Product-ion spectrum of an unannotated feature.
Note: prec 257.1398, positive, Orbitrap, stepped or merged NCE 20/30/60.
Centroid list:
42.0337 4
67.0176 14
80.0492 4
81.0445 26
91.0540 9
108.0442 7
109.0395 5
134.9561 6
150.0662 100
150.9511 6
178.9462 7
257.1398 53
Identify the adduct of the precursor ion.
[M+H]+
neutral_monoisotopic_mass:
256.1324
Determine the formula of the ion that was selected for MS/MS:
C14H17N4O+
Annotated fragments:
150.0662 C7H8N3O+; 91.0540 C7H7+; 42.0337 C2H4N+
Assignment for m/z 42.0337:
C2H4N+
Which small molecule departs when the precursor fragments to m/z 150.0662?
C7H9N
Which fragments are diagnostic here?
91.0540 = benzyl/tropylium
Formula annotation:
C14H16N4O
How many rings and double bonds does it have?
9
Present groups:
amide, aniline nitrogen, benzene ring, pyrimidine
Best-matching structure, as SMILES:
n1c(N)nc(C)c(C(=O)NCc2ccccc2)c1C
